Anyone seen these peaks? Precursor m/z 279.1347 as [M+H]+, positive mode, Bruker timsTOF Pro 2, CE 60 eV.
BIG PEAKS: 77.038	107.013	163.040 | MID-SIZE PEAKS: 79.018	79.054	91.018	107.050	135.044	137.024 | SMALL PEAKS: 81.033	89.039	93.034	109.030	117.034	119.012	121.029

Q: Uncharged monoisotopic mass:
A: 278.1267
Q: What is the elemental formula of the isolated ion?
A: C14H19N2O4+
Q: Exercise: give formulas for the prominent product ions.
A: 163.040 C9H7O3+; 107.050 C7H7O+; 107.013 C6H3O2+; 79.054 C6H7+; 77.038 C6H5+
Q: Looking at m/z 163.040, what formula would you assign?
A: C9H7O3+
Q: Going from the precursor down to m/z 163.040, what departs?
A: C5H12N2O
Q: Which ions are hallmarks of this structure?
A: 77.038 = phenyl
Q: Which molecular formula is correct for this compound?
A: C14H18N2O4
Q: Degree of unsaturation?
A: 7
Q: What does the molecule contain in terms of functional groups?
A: amide, primary amine, benzene ring, morpholine
Q: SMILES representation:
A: NCC1CN(C(=O)c2cccc3c2OCCO3)CCO1
